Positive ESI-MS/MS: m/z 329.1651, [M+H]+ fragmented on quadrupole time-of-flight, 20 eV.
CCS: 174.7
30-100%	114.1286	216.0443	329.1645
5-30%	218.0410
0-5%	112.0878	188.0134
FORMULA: C14H24N4O3S
NAME: 1-(2,6-dimethylpiperidin-1-yl)-2-[(4-ethyl-5-methyl-4H-1,2,4-triazol-3-yl)sulfonyl]ethan-1-one
SMILES: C1(C)CCCC(C)N1C(=O)CS(=O)(=O)c1nnc(C)n1CC
